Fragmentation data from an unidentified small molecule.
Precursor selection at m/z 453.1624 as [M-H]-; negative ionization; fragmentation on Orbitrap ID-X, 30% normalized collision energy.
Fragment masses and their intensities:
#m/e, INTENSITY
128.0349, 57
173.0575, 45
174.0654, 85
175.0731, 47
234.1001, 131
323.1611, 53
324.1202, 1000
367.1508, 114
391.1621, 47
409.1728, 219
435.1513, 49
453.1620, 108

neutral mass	454.1713
precursor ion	C20H21N8O5-
fragments	409.1728 C19H21N8O3-, 174.0654 C7H6N6-, 128.0349 C5H6NO3-
neutral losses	CO2 (carbon dioxide) to 409.1728
formula	C20H22N8O5
rdbe	14
class	Organic acids and derivatives > Carboxylic acids and derivatives > Amino acids, peptides, and analogues
groups	carboxylic acid; amide; aniline nitrogen; benzene ring; pyrimidine
name	methotrexate
smiles	c12nc(CN(C)c3ccc(C(=O)NC(CCC(=O)O)C(=O)O)cc3)cnc1nc(N)nc2N
